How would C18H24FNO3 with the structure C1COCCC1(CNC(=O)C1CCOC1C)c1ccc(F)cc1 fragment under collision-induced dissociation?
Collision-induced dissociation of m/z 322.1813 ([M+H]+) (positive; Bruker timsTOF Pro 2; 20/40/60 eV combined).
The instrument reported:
mz | rel. int. | ion
:--- | :--- | :---
69.0339 | 26 | C4H5O+
109.0456 | 65 | C7H6F+
113.0606 | 14 | C6H9O2+
123.0251 | 6 | 
147.0614 | 35 | C10H8F+
149.0765 | 9 | C10H10F+
160.0687 | 5 | C11H9F+
175.0927 | 22 | C12H12F+
193.1032 | 15 | C12H14FO+
210.1297 | 27 | C12H17FNO+
236.1082 | 7 | C13H15FNO2+
322.1821 | 100 | C18H25FNO3+
Ion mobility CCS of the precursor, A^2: 175.4
